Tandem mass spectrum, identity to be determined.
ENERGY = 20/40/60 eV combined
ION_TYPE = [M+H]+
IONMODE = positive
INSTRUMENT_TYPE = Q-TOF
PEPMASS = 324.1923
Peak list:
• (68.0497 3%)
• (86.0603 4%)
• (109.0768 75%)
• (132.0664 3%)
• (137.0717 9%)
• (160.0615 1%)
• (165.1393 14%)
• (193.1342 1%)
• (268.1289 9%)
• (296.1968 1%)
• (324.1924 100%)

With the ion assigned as [M+H]+, the free molecule has mass 324.1923 - 1.0073 = 323.1850.
Formula: C16H25N3O4, +1.6 ppm, RDBE 6 (one of 24 candidates at 10 ppm).
Reading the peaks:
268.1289 C12H18N3O4+, loss of butene (C4H8)
165.1393 C10H17N2+, loss of C6H9NO4
137.0717 C7H9N2O+, loss of C9H17NO3
109.0768 C6H9N2+, loss of C10H17NO4
86.0603 C4H8NO+, loss of C12H18N2O3
Explained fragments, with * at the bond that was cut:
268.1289 *n1nc(C)c(CC(=O)N2CCOC(C(=O)O)C2)c1C
165.1393 *Cc1c(C)nn(CC(C)C)c1C
137.0717 *C(=O)Cc1c(C)nn(*)c1C
86.0603 *C1CN(*)CCO1
Output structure Cc1nn(CC(C)C)c(C)c1CC(=O)N1CCOC(C(=O)O)C1, formula C16H25N3O4.
